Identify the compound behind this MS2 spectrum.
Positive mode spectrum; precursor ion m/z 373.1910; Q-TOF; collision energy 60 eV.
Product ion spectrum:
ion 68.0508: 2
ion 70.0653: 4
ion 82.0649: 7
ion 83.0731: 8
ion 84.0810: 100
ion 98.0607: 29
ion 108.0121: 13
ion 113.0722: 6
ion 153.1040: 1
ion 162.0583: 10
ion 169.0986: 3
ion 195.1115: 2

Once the [M+H]+ adduct is accounted for, M = 373.1910 - 1.0073 = 372.1837 Da.
Elemental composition C16H28N4O4S (+1.6 ppm, RDBE 5), picked from 70 formulas within 10 ppm.
My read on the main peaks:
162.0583 C6H12NO2S+, loss of C10H17N3O2
113.0722 C5H9N2O+, loss of C11H20N2O3S
108.0121 C2H6NO2S+, loss of C14H23N3O2
98.0607 C5H8NO+, loss of C11H21N3O3S
84.0810 C5H10N+, loss of C11H19N3O4S; tetrahydropyridinium (piperidine type)
83.0731 C5H9N+, loss of C11H20N3O4S
82.0649 C5H8N+, loss of C11H21N3O4S
Substructure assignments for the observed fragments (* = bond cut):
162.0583 *C1CCN(S(C)(=O)=O)CC1
113.0722 *C(=O)N1CCN(*)CC1
98.0607 *C(=O)N1CCCC1
84.0810 *C1CCN(*)CC1
In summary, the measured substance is CS(=O)(=O)N1CCC(N2CCN(C(=O)C(=O)N3CCCC3)CC2)CC1, of composition C16H28N4O4S.
